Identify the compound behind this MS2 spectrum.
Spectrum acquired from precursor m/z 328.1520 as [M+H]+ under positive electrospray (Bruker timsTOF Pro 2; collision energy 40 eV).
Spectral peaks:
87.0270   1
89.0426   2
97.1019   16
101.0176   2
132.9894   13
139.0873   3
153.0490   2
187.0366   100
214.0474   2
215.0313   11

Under [M+H]+, neutral M equals 328.1520 - 1.0073 = 327.1447 Da.
Formula: C15H25N3OS2, +2.5 ppm, RDBE 5 (one of 41 candidates at 10 ppm).
Fragment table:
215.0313 C8H11N2OS2+, loss of C7H15N
187.0366 C7H11N2S2+, loss of C8H15NO
132.9894 C3H5N2S2+, loss of C12H21NO
97.1019 C7H13+, loss of C8H13N3OS2
Structural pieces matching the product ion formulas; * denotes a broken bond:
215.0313 *C(=O)C(Sc1nnc(C)s1)C(C)C
187.0366 *C(Sc1nnc(C)s1)C(C)C
132.9894 *Sc1nnc(C)s1
97.1019 *C1CCCCCC1
The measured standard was N-cycloheptyl-3-methyl-2-[(5-methyl-1,3,4-thiadiazol-2-yl)sulfanyl]butanamide (C15H25N3OS2), SMILES Cc1nnc(SC(C(=O)NC2CCCCCC2)C(C)C)s1.
